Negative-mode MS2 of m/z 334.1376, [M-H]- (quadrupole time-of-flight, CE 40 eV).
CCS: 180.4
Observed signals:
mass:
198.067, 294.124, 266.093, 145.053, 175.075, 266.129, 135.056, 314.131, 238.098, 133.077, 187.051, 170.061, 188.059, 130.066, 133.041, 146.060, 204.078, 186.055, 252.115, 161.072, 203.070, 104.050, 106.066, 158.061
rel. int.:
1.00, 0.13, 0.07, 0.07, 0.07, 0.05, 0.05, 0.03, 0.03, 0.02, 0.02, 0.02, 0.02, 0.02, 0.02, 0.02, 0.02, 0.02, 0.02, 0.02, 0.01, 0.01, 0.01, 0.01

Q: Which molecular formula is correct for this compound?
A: C17H19F2N3O2
Q: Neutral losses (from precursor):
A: FH (hydrogen fluoride) to 314.131
Q: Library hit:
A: 5-[2-(difluoromethyl)piperidine-1-carbonyl]-2-(4-methylphenyl)-2,3-dihydro-1H-pyrazol-3-one
Q: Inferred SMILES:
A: Cc1ccc(-n2[nH]c(C(=O)N3CCCCC3C(F)F)cc2=O)cc1
